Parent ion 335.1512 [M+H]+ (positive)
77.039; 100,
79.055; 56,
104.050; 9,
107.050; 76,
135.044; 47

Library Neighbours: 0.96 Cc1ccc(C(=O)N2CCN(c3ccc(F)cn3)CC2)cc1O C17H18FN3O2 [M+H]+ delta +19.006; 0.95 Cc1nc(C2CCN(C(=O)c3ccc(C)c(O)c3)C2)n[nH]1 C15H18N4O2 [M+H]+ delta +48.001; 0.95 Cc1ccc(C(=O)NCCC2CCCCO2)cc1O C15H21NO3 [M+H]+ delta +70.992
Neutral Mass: 334.1430
Formula: C19H18N4O2
Smiles: Cc1ccc(C(=O)N2CCn3c(nnc3-c3ccccc3)C2)cc1O
Instrument: Bruker timsTOF Pro 2
Collision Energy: 60 eV
Ccs: 185.8
